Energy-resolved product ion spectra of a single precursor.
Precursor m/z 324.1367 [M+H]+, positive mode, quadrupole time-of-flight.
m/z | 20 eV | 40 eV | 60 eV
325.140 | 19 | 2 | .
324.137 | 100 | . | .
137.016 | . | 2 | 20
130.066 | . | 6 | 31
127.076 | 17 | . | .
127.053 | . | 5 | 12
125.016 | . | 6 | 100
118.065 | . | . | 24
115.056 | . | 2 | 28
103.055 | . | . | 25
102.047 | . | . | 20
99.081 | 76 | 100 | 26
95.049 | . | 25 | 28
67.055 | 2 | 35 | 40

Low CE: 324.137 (C17H23ClNO3+) most intense. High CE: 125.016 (C7H6Cl+) most intense.
1. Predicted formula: C17H22ClNO3
2. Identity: 2-(4-chlorophenyl)-4-[1-(methoxymethyl)cyclobutanecarbonyl]morpholine
3. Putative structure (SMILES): COCC1(C(=O)N2CCOC(c3ccc(Cl)cc3)C2)CCC1
